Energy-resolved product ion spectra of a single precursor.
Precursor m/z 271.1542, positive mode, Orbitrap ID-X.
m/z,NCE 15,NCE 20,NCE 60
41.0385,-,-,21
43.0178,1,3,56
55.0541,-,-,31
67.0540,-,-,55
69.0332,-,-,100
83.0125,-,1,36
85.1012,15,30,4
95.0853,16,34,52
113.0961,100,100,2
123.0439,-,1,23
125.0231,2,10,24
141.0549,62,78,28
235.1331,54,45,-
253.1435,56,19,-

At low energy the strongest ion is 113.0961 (C7H13O+), but at high energy 69.0332 (C4H5O+) outgrows it.
Ion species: [M+H]+
Write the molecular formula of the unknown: C14H22O5
Top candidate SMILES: c1(C)c(O)cc(CC(O)C(C)C(O)C(C)C)oc1=O
